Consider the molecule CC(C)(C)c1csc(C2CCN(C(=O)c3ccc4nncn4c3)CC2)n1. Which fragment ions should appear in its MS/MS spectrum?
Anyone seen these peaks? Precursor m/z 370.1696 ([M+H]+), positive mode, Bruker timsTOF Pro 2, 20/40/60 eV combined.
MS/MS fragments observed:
# MZ	Relative intensity	ion
82.065	3	C5H8N+
91.029	2
96.056	7
118.040	4	C6H4N3+
119.024	8
120.056	13	C6H6N3+
142.069	7	C7H12NS+
146.035	32	C7H4N3O+
148.051	30	C7H6N3O+
223.127	2	C12H19N2S+
354.138	6	C18H20N5OS+
370.170	100	C19H24N5OS+
CCS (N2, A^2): 199.6
